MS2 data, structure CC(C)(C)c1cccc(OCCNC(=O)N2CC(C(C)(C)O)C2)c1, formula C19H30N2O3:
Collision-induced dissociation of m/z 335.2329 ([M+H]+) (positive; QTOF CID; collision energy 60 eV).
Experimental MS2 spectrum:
strong (>30%): 99.056 [C4H7N2O+]
medium (5-30%): 67.055 [C5H7+] 69.071 [C5H9+] 77.040 [C6H5+] 79.055 [C6H7+] 80.051 [C5H6N+] 81.058 [C5H7N+] 81.071 [C6H9+] 87.056 [C3H7N2O+] 95.050 [C6H7O+] 96.082 [C6H10N+] 110.061 [C6H8NO+]
